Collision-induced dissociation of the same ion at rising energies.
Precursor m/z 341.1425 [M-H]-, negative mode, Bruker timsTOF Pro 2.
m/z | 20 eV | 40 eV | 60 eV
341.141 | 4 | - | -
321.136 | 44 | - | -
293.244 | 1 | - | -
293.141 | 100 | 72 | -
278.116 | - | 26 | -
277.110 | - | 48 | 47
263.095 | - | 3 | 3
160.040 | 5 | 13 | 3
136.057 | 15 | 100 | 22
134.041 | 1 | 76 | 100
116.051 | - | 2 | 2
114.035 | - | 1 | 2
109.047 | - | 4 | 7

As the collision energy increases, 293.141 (C17H17N4O-) gives way to 134.041 (C8H5FN-) as the dominant ion.
For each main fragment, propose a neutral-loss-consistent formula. 321.136 C18H17N4O2-; 293.141 C17H17N4O-; 277.110 C16H13N4O-; 160.040 C9H6NO2-; 136.057 C8H7FN-; 134.041 C8H5FN-. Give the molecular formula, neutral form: C18H19FN4O2. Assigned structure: CC(C)(C)c1ncc(NC(=O)C(=O)N2CCc3cccc(F)c32)cn1.
